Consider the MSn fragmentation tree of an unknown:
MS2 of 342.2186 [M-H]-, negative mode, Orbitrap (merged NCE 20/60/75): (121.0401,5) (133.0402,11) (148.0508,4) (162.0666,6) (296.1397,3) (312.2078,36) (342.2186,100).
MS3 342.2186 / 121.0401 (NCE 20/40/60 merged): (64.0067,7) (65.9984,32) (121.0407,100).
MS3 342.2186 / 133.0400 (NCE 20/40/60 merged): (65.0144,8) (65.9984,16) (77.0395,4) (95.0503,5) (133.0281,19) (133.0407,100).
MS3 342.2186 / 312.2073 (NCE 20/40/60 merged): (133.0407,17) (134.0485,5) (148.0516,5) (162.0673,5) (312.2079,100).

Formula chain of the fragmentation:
C20H28N3O2-, minus C14H23NO gives C6H5N2O-
C20H28N3O2-, minus C13H23NO gives C7H5N2O-
C20H28N3O2-, minus CH2O gives C19H26N3O-
Question: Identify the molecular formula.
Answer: C20H29N3O2
Question: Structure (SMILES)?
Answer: CN(CC12CC3CC(CC(C3)C1)C2)C(=O)c1cn[nH]c1C1CCOC1
